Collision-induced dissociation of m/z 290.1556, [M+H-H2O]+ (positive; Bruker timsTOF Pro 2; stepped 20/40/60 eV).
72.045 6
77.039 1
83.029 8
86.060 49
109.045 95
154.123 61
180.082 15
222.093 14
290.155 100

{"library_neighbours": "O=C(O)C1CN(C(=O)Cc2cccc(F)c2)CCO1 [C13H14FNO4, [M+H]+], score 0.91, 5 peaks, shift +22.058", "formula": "C17H22FNO3", "precursor_ion": "C17H21FNO2+", "diagnostic_ions": "109.045 = fluorobenzyl", "smiles": "O=C(Cc1ccc(F)cc1)N1CCOCC1C1CCCC1O"}
